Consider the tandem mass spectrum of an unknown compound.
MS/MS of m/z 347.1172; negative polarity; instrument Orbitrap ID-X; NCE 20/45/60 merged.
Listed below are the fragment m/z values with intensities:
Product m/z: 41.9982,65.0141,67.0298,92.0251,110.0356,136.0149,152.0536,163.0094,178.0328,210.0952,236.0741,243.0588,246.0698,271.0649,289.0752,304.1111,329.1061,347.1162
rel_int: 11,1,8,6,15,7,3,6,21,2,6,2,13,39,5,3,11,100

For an [M-H]- ion, the uncharged species has mass 347.1172 + 1.0073 = 348.1245 Da.
Entry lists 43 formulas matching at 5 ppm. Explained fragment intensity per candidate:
C13H18F2N4O5 -0.1 ppm, 81%
C10H21N8O2PS -0.3 ppm, 100%
C11H21ClN8OS -0.8 ppm, 100%
C16H20N4O3S -3.3 ppm, 100%
C12H16N10OS +4.5 ppm, 82%
Tie-break: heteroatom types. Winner C16H20N4O3S (-3.3 ppm, RDBE 9); runner-up C10H21N8O2PS needs more element kinds.
Interpretation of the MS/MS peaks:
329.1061 C16H17N4O2S-, loss of water (H2O)
271.0649 C13H11N4OS-, loss of C3H8O2
246.0698 C12H12N3OS-, loss of C4H7NO2
178.0328 C9H8NOS-, loss of C7H11N3O2
110.0356 C4H4N3O-, loss of C12H15NO2S
Assign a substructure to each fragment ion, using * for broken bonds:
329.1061 *C(C)(C)Cc1c(C(*)(C)C)sc(NC(=O)c2ccn[nH]2)c1C(N)=O
110.0356 *NC(=O)c1ccn[nH]1
Match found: C16H20N4O3S / CC1(C)Cc2c(sc(NC(=O)c3ccn[nH]3)c2C(N)=O)C(C)(C)O1
